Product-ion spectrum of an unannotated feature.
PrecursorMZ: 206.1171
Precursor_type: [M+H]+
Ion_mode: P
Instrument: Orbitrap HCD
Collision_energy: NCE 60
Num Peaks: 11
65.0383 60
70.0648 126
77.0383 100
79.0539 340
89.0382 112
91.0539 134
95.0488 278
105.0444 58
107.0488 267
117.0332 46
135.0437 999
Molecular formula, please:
C12H15NO2
Resolved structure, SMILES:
O=C(O)c1cccc(CN2CCCC2)c1
Compound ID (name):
3-(pyrrolidin-1-ylmethyl)benzoic acid
